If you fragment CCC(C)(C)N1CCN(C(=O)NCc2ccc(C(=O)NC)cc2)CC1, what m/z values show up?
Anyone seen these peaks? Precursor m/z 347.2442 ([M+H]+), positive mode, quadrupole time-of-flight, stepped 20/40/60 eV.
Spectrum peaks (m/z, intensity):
#m/z, intensidade, atribuição
87.0926, 52, C4H11N2+
92.0511, 6, C6H6N+
93.0578, 7, C6H7N+
157.1707, 29, C9H21N2+
173.1290, 26, 
175.1247, 7, C11H15N2+
192.1143, 6, C10H14N3O+
347.2446, 100, C19H31N4O2+
CCS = 271.8
